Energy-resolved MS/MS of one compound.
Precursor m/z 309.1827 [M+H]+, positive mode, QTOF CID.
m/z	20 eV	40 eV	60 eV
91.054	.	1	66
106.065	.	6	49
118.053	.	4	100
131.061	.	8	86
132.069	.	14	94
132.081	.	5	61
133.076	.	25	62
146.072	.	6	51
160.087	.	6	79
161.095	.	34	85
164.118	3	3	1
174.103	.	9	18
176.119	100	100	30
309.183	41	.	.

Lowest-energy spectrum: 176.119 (C10H14N3+) on top. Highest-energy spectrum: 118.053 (C7H6N2+) on top.
Assign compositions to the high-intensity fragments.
176.119 C10H14N3+, 174.103 C10H12N3+, 161.095 C9H11N3+, 160.087 C9H10N3+, 146.072 C8H8N3+, 133.076 C8H9N2+, 132.081 C9H10N+, 132.069 C8H8N2+
Suggest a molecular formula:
C17H20N6
Write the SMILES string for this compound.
Cc1ccnc(N2CCCC2c2ccc(N(C)C)nn2)c1C#N
What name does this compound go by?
2-{2-[6-(dimethylamino)pyridazin-3-yl]pyrrolidin-1-yl}-4-methylpyridine-3-carbonitrile
